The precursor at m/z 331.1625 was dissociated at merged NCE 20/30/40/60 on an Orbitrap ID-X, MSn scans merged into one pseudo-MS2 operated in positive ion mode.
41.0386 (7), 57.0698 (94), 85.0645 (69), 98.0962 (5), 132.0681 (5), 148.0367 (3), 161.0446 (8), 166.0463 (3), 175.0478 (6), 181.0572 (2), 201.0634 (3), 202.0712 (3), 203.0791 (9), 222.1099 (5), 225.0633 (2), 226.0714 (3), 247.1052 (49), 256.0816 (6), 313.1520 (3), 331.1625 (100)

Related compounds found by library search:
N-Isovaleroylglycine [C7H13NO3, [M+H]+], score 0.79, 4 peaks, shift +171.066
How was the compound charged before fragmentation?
[M+H]+
Chemical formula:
C16H21F3N2O2
Moieties:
amide, aniline nitrogen, benzene ring, morpholine, trifluoromethyl
Structure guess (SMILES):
C(C(=O)Nc1cc(C(F)(F)F)ccc1N1CCOCC1)C(C)C
